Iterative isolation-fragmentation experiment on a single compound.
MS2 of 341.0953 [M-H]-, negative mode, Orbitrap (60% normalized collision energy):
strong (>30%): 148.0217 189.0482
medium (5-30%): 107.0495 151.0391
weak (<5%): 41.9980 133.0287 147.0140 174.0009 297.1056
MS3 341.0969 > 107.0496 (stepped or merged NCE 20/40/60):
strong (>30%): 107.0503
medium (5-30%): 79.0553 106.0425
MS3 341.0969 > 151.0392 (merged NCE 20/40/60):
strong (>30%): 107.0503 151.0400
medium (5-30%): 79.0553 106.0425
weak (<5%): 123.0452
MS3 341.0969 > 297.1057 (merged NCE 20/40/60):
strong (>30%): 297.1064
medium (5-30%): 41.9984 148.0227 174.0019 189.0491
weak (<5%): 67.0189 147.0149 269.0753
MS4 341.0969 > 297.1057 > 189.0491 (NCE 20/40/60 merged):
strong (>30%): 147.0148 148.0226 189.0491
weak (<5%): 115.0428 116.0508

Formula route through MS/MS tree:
C18H17N2O3S- -(C11H10N2O2S)-> C7H7O-
C18H17N2O3S- -(C10H10N2S)-> C8H7O3-
C18H17N2O3S- -(CO2)-> C17H17N2OS- -(C7H8O)-> C10H9N2S-
formula: C18H18N2O3S
smiles: Cc1nc(-c2ccc(NC(=O)C3CC=CCC3C(=O)O)cc2)cs1
